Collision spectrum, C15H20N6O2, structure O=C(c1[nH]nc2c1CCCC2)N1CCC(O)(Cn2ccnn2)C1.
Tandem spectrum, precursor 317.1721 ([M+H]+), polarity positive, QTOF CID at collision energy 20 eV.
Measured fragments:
<pre>
> 82.0661 65
> 149.0715 681
> 151.0982 24
> 169.1091 64
> 190.0984 123
> 204.1138 29
> 218.1292 32
> 230.1297 58
> 234.1237 37
> 289.1665 79
> 317.1725 1000
</pre>
